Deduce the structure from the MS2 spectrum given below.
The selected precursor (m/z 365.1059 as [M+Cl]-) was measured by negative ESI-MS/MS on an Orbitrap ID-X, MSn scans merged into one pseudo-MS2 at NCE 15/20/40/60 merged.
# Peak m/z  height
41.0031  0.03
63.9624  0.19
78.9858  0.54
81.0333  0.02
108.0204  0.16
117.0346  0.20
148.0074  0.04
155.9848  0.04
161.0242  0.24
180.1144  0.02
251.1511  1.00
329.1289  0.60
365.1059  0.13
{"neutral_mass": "330.1362", "precursor_ion": "C13H22ClN4O4S-", "formula": "C13H22N4O4S", "rdbe": "5", "smiles": "CN(CC(=O)Nc1cnn(CC2CCOCC2)c1)S(C)(=O)=O"}
